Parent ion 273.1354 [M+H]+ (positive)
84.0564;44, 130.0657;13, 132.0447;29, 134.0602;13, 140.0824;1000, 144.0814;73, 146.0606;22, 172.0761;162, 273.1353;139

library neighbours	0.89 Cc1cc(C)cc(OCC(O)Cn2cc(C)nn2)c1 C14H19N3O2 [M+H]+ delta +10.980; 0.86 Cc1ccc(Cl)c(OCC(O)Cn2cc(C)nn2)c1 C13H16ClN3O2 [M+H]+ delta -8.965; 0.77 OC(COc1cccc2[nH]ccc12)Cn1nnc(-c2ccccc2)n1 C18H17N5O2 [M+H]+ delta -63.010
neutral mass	272.1273
formula	C14H16N4O2
groups	alcohol, benzene ring, indole
smiles	Cc1cn(CC(O)COc2cccc3[nH]ccc23)nn1
instrument	Bruker timsTOF Pro 2
collision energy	20 eV
ccs	161.7
